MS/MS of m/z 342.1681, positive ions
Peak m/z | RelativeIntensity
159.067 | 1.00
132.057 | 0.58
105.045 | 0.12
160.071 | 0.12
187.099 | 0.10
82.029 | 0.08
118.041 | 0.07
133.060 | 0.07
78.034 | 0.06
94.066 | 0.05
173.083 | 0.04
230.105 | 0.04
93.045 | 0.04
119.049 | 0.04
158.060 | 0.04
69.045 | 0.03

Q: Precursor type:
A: [M+H]+
Q: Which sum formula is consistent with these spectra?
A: C16H19N7O2
Q: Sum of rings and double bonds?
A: 11
Q: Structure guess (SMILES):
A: c1cc2c(NC3CCN(c4cc(=O)n(C)c(=O)n4C)C3)ncnn2c1
Q: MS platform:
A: Bruker timsTOF Pro 2
Q: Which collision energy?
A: 60 eV
Q: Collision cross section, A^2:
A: 180.8
